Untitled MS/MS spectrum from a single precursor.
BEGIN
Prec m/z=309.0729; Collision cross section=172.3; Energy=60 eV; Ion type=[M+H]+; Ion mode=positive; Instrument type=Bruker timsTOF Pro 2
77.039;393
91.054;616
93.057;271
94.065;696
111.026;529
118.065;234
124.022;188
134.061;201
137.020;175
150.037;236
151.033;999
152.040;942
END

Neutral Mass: 308.0653
Precursor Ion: C14H17N2O2S2+
Fragments: 152.040 C7H8N2S+, 151.033 C7H7N2S+, 77.039 C6H5+
Formula: C14H16N2O2S2
Rdbe: 8
Groups: amide; thioether; furan; thiazole
Smiles: C=CCSCC(=O)Nc1nc(-c2cc(C)oc2C)cs1
